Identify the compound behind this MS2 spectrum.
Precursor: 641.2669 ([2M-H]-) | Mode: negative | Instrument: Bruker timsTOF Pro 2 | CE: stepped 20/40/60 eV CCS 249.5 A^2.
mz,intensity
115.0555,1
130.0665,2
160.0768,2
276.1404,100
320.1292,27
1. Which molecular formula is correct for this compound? C20H19NO3
2. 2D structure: O=C(O)C1CN(C(=O)C2Cc3ccccc3C2)Cc2ccccc21
